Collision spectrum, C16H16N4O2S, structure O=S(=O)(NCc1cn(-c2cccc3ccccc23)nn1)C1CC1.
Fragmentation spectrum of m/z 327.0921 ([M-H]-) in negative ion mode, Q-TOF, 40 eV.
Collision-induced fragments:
TALL [over 30%]: m/z 120.0122,166.0661
MEDIUM [5 to 30%]: m/z 79.9810,193.0745
CCS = 184.6
